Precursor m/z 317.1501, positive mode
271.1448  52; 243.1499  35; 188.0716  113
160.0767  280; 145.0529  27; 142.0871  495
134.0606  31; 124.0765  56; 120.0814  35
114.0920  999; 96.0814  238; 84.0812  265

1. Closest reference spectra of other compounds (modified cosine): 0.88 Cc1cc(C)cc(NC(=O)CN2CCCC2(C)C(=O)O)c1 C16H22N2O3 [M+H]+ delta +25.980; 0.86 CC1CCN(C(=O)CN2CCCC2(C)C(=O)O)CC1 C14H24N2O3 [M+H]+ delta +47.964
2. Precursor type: [M+H]+
3. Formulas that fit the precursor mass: C17H20N2O4 (+1.6 ppm), C9H24N4O6S (+3.7 ppm), C16H25ClO4 (-4.2 ppm), C16H23F2O2P (+7.8 ppm); 46 CHNOPSFCl formulas within 10 ppm
4. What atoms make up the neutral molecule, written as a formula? C17H20N2O4
5. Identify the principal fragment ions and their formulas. 160.0767 C10H10NO+; 142.0871 C7H12NO2+; 114.0920 C6H12NO+
6. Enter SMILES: c1cc(OC)ccc1-c1cc(CN2CCCC2(C)C(=O)O)on1
7. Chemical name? 1-{[3-(4-methoxyphenyl)-1,2-oxazol-5-yl]methyl}-2-methylpyrrolidine-2-carboxylic acid
8. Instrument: Bruker timsTOF Pro 2
9. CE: 40 eV
10. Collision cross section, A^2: 181.5
